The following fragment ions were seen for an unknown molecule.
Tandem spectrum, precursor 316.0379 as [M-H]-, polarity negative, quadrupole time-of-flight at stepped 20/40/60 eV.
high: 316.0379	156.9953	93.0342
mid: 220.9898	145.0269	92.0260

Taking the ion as [M-H]-, the neutral mass is 316.0379 + 1.0073 = 317.0452 Da.
73 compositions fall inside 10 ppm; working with C12H10F3N3O2S (+1.9 ppm; RDBE 8).
What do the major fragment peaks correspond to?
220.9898 C8H4F3O2S-, loss of C4H5N3
145.0269 C7H4F3-, loss of C5H5N3O2S
92.0260 C4H2N3-, loss of C8H7F3O2S
Fragmentation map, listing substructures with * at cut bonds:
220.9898 *S(=O)(=O)Cc1ccccc1C(F)(F)F
145.0269 *c1ccccc1C(F)(F)F
92.0260 *Nc1cnccn1
The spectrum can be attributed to N-(pyrazin-2-yl)-1-[2-(trifluoromethyl)phenyl]methanesulfonamide, C12H10F3N3O2S, O=S(=O)(Cc1ccccc1C(F)(F)F)Nc1cnccn1.
